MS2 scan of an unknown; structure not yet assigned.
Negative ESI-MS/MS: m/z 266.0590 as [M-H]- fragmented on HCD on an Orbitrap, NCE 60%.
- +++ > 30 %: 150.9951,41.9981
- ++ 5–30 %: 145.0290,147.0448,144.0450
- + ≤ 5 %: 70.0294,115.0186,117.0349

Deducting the [M-H]- adduct from the precursor gives 266.0590 + 1.0073 = 267.0663 Da.
15 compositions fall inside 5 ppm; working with C13H14ClNO3 (+0.2 ppm; RDBE 7).
Observed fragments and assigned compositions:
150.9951 C8H4ClO-, loss of C5H9NO2
147.0448 C9H7O2-, loss of C4H6ClNO
145.0290 C9H5O2-, loss of C4H8ClNO
144.0450 C9H6NO-, loss of C4H7ClO2
115.0186 C8H3O-, loss of C5H10ClNO2
70.0294 C3H4NO-, loss of C10H9ClO2
41.9981 CNO-, loss of C12H13ClO2; cyanate
Everything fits CC(C)(O)CNC(=O)c1ccc(Cl)c2occc12, a C13H14ClNO3 molecule.
